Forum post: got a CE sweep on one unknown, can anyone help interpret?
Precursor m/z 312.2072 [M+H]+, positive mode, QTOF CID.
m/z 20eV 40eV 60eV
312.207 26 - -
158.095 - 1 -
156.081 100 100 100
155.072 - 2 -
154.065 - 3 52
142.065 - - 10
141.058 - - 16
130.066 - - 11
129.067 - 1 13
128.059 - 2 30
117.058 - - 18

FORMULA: C19H25N3O
SMILES: CCCN1CC(CNCc2cc(C)c3ncccc3c2)CC1=O
